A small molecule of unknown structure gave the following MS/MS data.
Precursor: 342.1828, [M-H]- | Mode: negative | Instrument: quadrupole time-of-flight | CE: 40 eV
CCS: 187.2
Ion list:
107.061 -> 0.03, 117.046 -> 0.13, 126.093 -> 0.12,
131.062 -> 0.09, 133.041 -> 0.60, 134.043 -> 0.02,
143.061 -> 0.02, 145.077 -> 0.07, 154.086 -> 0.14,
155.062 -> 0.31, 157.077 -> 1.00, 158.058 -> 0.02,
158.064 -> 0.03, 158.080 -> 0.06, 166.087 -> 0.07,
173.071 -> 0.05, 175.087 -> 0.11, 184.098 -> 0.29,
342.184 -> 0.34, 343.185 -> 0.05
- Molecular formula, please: C19H25N3O3
- Deduced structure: CC(C)CN1CC(C(=O)Nc2ccccc2N2CCCC2=O)CC1=O
